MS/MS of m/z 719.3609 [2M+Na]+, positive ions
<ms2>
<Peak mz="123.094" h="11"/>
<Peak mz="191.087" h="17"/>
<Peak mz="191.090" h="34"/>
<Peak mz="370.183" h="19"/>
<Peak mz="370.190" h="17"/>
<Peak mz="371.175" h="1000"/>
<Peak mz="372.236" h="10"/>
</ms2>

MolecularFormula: C19H25FN2O3
Assign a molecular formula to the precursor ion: C38H50F2N4NaO6+
Structure, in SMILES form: CNC(=O)CC1CN(C(=O)c2ccc(F)c(CC=C(C)C)c2)CC1O
MS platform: Bruker timsTOF Pro 2
CE: 60 eV
CCS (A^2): 270.6
